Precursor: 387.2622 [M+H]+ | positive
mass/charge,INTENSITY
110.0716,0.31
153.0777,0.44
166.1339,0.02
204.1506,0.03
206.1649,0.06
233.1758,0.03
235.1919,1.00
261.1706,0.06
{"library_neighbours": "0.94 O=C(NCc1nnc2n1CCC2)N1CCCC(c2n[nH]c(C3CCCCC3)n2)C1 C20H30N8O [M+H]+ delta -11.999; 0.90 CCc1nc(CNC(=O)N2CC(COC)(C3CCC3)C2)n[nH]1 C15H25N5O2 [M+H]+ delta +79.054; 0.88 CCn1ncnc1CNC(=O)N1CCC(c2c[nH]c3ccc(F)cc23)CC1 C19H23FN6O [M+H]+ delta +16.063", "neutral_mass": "386.2543", "formula": "C19H30N8O", "groups": "urea; piperidine", "smiles": "CC(NC(=O)N1CCCC(c2n[nH]c(C3CCCCC3)n2)C1)c1nncn1C", "instrument": "Bruker timsTOF Pro 2", "collision_energy": "40 eV", "ccs": "192.3"}
